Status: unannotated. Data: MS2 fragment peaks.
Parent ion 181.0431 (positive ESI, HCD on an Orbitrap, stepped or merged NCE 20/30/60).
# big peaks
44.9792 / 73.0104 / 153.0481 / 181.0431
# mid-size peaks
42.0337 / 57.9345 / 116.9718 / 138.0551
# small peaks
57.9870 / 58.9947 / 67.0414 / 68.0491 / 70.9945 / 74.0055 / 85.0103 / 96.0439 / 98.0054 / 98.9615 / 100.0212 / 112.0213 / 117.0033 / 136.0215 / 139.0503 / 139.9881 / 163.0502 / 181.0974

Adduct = [M+H-H2O]+
Formula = C8H10N2O2S
Smiles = C1CC1Nc1snc(C)c1C(=O)O
